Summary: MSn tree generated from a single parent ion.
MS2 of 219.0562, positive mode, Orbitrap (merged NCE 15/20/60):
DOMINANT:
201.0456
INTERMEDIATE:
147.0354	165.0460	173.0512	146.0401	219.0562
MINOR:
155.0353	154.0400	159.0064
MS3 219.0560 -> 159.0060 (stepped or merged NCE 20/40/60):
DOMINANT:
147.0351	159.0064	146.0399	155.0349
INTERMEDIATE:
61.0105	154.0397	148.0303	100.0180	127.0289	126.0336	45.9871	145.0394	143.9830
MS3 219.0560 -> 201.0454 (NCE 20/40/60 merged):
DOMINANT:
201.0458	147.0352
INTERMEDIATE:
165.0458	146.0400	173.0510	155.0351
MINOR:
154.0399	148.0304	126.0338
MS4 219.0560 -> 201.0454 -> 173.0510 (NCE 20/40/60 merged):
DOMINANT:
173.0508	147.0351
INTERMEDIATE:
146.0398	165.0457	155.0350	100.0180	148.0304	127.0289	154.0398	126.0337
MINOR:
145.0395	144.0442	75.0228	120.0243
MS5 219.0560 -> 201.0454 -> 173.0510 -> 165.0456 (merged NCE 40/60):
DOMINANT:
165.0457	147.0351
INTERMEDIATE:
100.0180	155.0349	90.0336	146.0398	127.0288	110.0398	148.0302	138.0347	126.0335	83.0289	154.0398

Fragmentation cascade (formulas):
C11H8FN2O2+ -(H2O)-> C11H6FN2O+ -(CO)-> C10H6FN2+
Which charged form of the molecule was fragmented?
[M+H]+
MolecularFormula:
C11H7FN2O2
Inferred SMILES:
O=C(O)c1c(F)cccc1-c1ncccn1
